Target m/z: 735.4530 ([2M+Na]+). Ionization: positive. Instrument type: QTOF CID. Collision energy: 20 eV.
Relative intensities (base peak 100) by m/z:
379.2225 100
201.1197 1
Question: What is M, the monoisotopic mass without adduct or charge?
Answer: 356.2325
Question: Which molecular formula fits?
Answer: C19H28N6O
